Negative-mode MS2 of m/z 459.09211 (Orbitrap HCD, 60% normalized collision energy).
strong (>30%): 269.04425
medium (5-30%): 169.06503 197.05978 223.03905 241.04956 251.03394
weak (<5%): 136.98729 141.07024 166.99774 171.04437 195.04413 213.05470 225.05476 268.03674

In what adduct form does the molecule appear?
[M-H]-
So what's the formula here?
C22H20O11
Which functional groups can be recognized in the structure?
ester, phenol, alcohol, methoxy, glycoside, benzene ring
Top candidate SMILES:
COC(=O)C1OC(Oc2cc3oc(-c4ccccc4)cc(=O)c3c(O)c2O)C(O)C(O)C1O
Q: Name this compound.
Baicalin methyl ester
Family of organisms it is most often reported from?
Lamiaceae
